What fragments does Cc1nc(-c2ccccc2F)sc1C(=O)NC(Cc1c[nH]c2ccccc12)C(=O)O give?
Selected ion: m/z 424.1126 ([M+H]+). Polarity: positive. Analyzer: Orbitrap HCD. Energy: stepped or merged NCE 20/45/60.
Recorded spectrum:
strong (>30%): 424.1126 [C22H19FN3O3S+] 220.0229 [C11H7FNOS+] 194.0437 [C10H9FNS+] 192.0281 [C10H7FNS+]
medium (5-30%): 185.0713 [C11H9N2O+] 139.0014 122.0402 70.9949
